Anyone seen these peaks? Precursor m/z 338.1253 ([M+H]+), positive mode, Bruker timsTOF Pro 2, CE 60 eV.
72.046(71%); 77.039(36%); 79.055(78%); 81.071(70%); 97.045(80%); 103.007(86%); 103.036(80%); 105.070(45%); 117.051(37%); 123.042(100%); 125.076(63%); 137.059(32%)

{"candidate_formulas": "C12H24ClF3NO2P (-1.5 ppm), C14H19ClF3N3O (+3.4 ppm), C11H23ClF3N3OS (-6.6 ppm); 59 CHNOPSFCl formulas within 10 ppm", "formula": "C14H19ClF3N3O", "precursor_ion": "C14H20ClF3N3O+", "smiles": "O=C(CCn1cc(Cl)cn1)NC1CCCCC1CC(F)(F)F"}
